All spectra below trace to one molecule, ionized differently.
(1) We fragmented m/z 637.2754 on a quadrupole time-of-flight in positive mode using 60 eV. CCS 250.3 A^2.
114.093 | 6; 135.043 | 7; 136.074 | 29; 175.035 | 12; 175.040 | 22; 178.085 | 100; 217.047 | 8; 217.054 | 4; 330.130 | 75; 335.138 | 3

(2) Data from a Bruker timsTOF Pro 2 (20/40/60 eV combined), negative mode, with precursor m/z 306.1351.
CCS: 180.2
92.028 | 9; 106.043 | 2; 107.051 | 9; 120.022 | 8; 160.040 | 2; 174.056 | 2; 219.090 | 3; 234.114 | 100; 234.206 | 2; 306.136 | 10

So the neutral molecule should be 307.1431 from 637.2754 as [2M+Na]+, 307.1424 from 306.1351 as [M-H]-.
Top-ranked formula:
C16H21NO5
Q: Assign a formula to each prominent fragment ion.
from the [2M+Na]+ precursor, 330.130 C16H21NNaO5+; 178.085 C8H13NNaO2+; 175.040 C10H7O3+; 136.074 C6H11NNaO+; 135.043 C8H7O2+
Write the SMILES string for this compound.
COc1ccc(C(=O)N(CCC(=O)O)C2CCOCC2)cc1
